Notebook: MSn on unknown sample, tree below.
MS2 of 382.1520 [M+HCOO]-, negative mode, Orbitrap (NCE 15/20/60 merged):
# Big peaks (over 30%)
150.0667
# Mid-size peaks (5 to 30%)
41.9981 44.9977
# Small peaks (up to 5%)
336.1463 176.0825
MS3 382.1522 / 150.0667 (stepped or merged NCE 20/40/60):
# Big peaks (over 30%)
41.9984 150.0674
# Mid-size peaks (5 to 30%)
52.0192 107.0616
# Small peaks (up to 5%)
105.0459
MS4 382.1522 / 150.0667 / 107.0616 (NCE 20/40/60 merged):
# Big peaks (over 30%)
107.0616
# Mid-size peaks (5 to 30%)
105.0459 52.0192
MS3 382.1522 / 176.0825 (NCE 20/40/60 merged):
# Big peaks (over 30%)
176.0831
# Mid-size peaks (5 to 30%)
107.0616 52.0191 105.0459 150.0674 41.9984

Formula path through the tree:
C19H20N5O4-, minus C12H12N2O3 gives C7H8N3O-, minus CHNO gives C6H7N2-
C19H20N5O4-, minus C10H10N2O3 gives C9H10N3O-
- What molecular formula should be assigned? C18H19N5O2
- Connectivity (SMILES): CC(Cc1nc(-c2ccccc2)no1)NC(=O)c1n[nH]c2c1CCC2
